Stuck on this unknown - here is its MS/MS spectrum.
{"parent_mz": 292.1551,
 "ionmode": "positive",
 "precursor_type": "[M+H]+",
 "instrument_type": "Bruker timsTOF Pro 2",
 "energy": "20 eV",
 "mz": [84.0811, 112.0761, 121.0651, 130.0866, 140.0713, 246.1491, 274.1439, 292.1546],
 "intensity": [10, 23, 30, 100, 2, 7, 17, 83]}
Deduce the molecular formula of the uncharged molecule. C16H21NO4. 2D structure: COc1ccc(CCC(=O)N2CCCC(C(=O)O)C2)cc1.
